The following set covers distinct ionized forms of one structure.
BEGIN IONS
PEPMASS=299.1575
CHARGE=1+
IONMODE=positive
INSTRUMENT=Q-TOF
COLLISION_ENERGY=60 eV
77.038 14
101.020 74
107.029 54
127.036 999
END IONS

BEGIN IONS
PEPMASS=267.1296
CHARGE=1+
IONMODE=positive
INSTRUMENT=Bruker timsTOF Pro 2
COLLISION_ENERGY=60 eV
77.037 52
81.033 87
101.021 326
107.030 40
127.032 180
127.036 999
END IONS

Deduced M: 298.1502 from 299.1575 as [M+H]+, 298.1485 from 267.1296 as [M+H-CH3OH]+.
formula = C15H20F2N2O2
fragments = from the [M+H]+ precursor, 127.036 C7H5F2+, 107.029 C7H4F+
name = 1-[(2,5-difluorophenyl)methyl]-2-(methoxymethyl)-N-methylpyrrolidine-2-carboxamide
smiles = CNC(=O)C1(COC)CCCN1Cc1cc(F)ccc1F
